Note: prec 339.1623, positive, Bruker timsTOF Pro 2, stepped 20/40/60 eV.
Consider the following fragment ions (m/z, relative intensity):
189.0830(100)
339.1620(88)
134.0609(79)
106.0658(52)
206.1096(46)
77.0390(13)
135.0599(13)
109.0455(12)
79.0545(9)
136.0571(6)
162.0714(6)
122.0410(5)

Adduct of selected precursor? [M+H]+. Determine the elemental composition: C19H19FN4O. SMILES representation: Cc1ccc(CC(=O)NCCc2ccn(-c3ccc(F)cc3)n2)cn1.
